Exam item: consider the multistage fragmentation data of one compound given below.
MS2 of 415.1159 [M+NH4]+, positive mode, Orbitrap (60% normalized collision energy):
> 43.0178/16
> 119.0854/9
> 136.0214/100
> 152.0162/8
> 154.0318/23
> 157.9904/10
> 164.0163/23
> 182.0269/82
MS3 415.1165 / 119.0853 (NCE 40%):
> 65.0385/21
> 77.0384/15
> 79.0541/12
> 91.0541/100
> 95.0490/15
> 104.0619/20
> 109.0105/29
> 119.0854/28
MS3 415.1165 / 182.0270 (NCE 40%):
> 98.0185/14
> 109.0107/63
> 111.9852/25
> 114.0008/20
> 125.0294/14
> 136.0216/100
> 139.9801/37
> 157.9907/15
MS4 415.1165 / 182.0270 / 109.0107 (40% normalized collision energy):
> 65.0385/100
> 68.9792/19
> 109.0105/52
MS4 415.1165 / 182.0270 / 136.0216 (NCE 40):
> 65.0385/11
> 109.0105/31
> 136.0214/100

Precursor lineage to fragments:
C17H23N2O8S+, minus C9H15NO6 gives C8H8NO2S+, minus C2H3NO2 gives C6H5S+
C17H23N2O8S+, minus C9H15NO6 gives C8H8NO2S+, minus CH2O2 gives C7H6NS+
formula: C17H19NO8S
smiles: Cc1oc(=O)oc1COC(=O)C1=C(C2CCCO2)SC2C(C(C)O)C(=O)N12
name: Faropenem daloxate
